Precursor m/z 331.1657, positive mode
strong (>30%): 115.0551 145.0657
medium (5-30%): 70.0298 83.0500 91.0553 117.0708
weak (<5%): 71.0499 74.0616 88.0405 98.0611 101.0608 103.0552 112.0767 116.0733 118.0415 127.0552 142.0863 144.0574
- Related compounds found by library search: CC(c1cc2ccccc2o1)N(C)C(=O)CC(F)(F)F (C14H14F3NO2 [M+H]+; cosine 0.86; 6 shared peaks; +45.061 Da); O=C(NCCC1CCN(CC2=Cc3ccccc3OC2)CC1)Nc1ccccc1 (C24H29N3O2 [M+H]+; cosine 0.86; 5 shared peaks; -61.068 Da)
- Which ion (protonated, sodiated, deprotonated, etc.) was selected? [M+H]+
- Neutral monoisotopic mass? 330.1580
- Formula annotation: C18H22N2O4
- What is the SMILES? Cc1oc2ccccc2c1CNC(=O)N1CCOC2(CCOC2)C1
- Can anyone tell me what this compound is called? N-[(2-methyl-1-benzofuran-3-yl)methyl]-2,6-dioxa-9-azaspiro[4.5]decane-9-carboxamide
- Which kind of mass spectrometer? Bruker timsTOF Pro 2
- Which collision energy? 60 eV
- Collision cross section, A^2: 175.7
